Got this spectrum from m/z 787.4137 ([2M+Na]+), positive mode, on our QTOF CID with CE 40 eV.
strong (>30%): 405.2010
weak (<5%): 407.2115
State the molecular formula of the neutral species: C20H26N6O2
Assign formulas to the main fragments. 405.2010 C20H26N6NaO2+
